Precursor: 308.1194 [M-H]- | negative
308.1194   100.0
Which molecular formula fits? C18H16FN3O. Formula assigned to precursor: C18H15FN3O-. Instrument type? Orbitrap ID-X. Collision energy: NCE 20%.
